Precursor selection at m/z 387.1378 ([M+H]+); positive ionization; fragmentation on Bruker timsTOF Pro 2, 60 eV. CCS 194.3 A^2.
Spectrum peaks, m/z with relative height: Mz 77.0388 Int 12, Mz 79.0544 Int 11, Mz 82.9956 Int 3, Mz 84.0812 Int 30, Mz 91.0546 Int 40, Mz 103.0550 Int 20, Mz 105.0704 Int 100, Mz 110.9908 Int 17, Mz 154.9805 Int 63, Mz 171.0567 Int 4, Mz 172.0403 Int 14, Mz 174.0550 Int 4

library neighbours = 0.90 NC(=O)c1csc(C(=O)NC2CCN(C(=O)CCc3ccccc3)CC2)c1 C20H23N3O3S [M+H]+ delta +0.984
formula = C20H22N2O4S
fragments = 154.9805 C6H3O3S+; 110.9908 C5H3OS+; 105.0704 C8H9+; 103.0550 C8H7+; 91.0546 C7H7+; 84.0812 C5H10N+; 79.0544 C6H7+; 77.0388 C6H5+
diagnostic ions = 91.0546 = benzyl/tropylium; 84.0812 = tetrahydropyridinium (piperidine type); 77.0388 = phenyl
groups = carboxylic acid, amide, benzene ring, piperidine, thiophene
smiles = O=C(NC1CCN(C(=O)CCc2ccccc2)CC1)c1ccc(C(=O)O)s1
